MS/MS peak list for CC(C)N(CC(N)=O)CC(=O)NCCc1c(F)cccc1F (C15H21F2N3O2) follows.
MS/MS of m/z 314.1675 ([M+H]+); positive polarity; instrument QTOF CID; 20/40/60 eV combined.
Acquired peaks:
M/Z        int
121.0450   17
129.1027   31
141.0515   87
170.0781   82
227.0997   44
232.0908   21
269.1468   100
314.1682   18
Collision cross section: 171.1
